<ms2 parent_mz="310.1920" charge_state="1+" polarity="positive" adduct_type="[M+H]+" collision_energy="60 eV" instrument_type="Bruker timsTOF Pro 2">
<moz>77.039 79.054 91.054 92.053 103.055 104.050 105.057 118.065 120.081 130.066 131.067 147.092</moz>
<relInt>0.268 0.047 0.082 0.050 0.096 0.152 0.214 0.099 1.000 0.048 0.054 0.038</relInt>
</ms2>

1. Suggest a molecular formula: C19H23N3O
2. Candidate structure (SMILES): Cc1cc2ncn(CC(O)CN(C)c3ccccc3)c2cc1C
